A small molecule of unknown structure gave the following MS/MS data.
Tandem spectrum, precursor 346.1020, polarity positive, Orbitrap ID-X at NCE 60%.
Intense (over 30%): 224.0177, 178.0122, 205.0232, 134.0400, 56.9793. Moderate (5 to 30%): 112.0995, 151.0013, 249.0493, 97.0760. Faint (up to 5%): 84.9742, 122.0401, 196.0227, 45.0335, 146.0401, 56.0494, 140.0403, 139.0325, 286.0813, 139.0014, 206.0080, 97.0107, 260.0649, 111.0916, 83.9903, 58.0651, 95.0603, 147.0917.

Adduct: [M+H]+
Formula: C17H16FN3O2S
Smiles: O=C(c1csc(-c2ccc(F)cc2)n1)N1CCN(C2CC2)C(=O)C1
